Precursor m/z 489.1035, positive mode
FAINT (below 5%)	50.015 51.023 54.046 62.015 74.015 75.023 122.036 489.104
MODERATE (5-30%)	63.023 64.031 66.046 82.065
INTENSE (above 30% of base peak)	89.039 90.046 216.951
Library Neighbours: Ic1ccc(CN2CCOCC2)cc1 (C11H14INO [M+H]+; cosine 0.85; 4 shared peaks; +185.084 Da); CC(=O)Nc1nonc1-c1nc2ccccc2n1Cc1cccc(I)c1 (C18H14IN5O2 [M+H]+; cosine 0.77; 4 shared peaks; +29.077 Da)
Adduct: [M+H]+
Formula: C23H25IN2O2
Fragments: 216.951 C7H6I+, 90.046 C7H6+, 89.039 C7H5+, 64.031 C5H4+, 63.023 C5H3+
Groups: imide; tertiary amine; benzene ring; piperidine
Name: mAChR-IN-1
Smiles: O=C1CCC(c2ccccc2)(C2CCN(Cc3ccc(I)cc3)CC2)C(=O)N1
Instrument: Orbitrap ID-X, MSn scans merged into one pseudo-MS2
Collision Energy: merged NCE 20/40/45/60
